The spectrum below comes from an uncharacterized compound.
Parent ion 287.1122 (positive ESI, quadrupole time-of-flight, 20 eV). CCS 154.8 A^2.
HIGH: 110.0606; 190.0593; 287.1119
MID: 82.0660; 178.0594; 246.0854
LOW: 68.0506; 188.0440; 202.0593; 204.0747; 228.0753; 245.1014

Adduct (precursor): [M+H]+. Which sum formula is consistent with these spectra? C12H13F3N4O. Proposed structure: Cc1noc(C)c1CN(C)c1nccc(C(F)(F)F)n1.
